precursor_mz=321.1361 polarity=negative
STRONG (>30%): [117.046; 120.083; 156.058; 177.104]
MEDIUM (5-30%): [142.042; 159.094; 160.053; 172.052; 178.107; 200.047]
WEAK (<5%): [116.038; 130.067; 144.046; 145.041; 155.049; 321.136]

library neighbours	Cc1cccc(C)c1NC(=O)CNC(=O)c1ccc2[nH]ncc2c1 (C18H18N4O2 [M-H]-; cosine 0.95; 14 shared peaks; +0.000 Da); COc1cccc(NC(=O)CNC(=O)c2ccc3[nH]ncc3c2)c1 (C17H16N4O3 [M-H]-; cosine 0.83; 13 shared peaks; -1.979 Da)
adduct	[M-H]-
candidate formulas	C18H18N4O2 (+1.2 ppm), C13H24FN2O4P (-7.4 ppm), C12H23ClN4O4 (+8.1 ppm); 39 CHNOPSFCl formulas within 10 ppm
formula	C18H18N4O2
precursor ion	C18H17N4O2-
fragments	177.104 C10H13N2O-; 172.052 C9H6N3O-; 156.058 C9H6N3-; 120.083 C8H10N-; 117.046 C7H5N2-
smiles	CCc1ccccc1NC(=O)CNC(=O)c1ccc2[nH]ncc2c1
name	N-(2-ethylphenyl)-2-[(1H-indazol-5-yl)formamido]acetamide
instrument	Bruker timsTOF Pro 2
collision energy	40 eV
ccs	182.4
